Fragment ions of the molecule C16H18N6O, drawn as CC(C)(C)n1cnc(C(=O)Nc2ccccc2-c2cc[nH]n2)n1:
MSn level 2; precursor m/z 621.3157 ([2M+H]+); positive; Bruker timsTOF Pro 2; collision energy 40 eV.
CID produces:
(255.100 100) [C12H11N6O+] | (311.162 88) [C16H19N6O+] | (186.067 71) [C10H8N3O+] | (237.089 42) [C12H9N6+] | (293.152 24) [C16H17N6+]
Collision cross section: 243.6
